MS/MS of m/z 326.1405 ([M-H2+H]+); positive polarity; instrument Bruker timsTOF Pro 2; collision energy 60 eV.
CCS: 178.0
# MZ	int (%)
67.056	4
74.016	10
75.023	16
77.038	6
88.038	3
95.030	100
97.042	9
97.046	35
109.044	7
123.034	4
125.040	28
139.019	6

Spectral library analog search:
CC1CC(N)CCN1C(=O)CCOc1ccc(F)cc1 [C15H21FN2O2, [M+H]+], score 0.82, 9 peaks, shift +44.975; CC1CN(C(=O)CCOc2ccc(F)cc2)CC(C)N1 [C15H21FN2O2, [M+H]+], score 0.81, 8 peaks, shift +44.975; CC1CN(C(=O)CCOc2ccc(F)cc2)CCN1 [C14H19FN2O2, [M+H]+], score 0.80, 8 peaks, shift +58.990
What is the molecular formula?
C17H18FN5O
Identify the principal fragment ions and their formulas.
109.044 C7H6F+; 97.046 C6H6F+; 95.030 C6H4F+; 77.038 C6H5+; 75.023 C6H3+
Name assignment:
1-(4-fluorophenyl)-5-methyl-N-(1,3,5-trimethyl-1H-pyrazol-4-yl)-1H-pyrazole-4-carboxamide
Structure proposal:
Cc1nn(C)c(C)c1NC(=O)c1cnn(-c2ccc(F)cc2)c1C
